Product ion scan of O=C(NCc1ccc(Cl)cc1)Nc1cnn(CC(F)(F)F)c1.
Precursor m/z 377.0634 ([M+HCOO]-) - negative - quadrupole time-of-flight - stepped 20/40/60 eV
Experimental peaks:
97.021/4 | 138.012/9 | 164.044/10 | 166.007/22 | 331.058/100
